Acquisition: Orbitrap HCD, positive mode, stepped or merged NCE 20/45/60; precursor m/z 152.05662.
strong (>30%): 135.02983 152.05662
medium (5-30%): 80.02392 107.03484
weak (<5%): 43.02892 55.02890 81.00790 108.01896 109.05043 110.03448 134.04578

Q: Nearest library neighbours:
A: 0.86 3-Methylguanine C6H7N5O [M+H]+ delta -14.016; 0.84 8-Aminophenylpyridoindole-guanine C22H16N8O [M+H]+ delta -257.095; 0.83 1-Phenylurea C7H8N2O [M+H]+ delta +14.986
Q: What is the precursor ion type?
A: [M+H]+
Q: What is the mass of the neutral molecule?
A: 151.0494
Q: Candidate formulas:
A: C5H5N5O (-0.4 ppm), C5H13NS2 (+2.7 ppm)
Q: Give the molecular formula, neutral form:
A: C5H5N5O
Q: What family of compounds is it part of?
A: Organoheterocyclic compounds / Imidazopyrimidines
Q: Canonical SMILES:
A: Nc1[nH]c(=O)nc2nc[nH]c12
Q: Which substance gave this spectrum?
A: Isoxanthopterin
